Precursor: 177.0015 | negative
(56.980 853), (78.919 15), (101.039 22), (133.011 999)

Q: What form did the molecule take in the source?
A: [M-H]-
Q: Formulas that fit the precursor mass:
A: C9H6O2S (-0.4 ppm), C4H7ClN4S (+4.4 ppm)
Q: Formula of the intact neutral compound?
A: C9H6O2S
Q: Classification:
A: Organoheterocyclic compounds > Benzothiophenes > 1-benzothiophenes
Q: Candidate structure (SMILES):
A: O=C(O)c1cc2ccccc2s1
Q: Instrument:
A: Orbitrap ID-X
Q: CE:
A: 60% (normalized)
